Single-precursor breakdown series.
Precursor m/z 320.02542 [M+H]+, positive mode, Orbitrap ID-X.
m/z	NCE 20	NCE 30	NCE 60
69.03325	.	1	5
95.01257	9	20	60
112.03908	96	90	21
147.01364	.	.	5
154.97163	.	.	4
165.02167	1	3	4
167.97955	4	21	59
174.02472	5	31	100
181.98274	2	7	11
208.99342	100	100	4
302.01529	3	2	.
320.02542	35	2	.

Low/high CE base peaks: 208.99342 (C9H6ClN2S+) / 174.02472 (C9H6N2S+).
formula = C14H10ClN3O2S
smiles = c1(Cl)ccc(-c2csc(NNC(=O)c3ccco3)n2)cc1
name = N'-[4-(4-chlorophenyl)-1,3-thiazol-2-yl]-2-furohydrazide
